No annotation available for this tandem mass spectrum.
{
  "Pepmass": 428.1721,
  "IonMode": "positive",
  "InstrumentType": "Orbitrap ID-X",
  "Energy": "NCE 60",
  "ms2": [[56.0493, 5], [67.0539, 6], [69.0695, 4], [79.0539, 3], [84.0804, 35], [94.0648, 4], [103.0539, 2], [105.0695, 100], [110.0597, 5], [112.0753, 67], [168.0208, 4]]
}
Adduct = [M+H]+
Formula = C23H26ClN3O3
Groups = amide; urea; benzene ring; piperidine; aryl chloride
Smiles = CC(NC(=O)C1CCN(C(=O)N2CCOc3ccc(Cl)cc32)CC1)c1ccccc1
Name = 1-(6-CHLORO-3,4-DIHYDRO-2H-1,4-BENZOXAZINE-4-CARBONYL)-N-(1-PHENYLETHYL)PIPERIDINE-4-CARBOXAMIDE
